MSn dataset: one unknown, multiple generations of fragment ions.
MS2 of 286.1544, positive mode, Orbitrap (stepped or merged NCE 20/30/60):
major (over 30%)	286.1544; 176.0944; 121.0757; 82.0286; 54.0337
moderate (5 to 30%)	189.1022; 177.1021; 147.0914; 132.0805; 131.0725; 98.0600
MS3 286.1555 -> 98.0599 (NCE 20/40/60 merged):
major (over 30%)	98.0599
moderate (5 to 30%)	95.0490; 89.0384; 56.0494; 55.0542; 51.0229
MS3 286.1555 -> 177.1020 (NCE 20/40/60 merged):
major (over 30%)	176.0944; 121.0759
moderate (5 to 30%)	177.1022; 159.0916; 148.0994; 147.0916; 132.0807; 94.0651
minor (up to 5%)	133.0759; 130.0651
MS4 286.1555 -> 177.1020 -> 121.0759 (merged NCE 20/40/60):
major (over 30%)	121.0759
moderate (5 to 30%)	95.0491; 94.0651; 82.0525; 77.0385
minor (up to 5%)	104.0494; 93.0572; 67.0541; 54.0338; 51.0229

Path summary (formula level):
C16H20N3O2+ -(C11H12N2O)-> C5H8NO+
C16H20N3O2+ -(C6H7NO)-> C10H13N2O+ -(C3H4O)-> C7H9N2+
Question: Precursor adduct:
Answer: [M+H]+
Question: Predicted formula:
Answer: C16H19N3O2
Question: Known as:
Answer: 7-{[(3-ethyl-1,2-oxazol-4-yl)methyl]amino}-2,3,4,5-tetrahydro-1H-1-benzazepin-2-one
Question: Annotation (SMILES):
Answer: CCc1nocc1CNc1ccc2c(c1)CCCC(=O)N2
